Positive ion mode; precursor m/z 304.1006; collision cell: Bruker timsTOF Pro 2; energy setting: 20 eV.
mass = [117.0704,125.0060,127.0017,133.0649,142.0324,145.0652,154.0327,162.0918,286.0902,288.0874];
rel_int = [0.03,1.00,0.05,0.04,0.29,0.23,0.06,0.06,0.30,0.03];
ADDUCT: [M+H]+
FORMULA: C16H17NO3S
SMILES: Cc1ccc(C(=O)NCC(Cc2ccccc2)C(=O)O)s1
NAME: 2-benzyl-3-[(5-methylthiophen-2-yl)formamido]propanoic acid
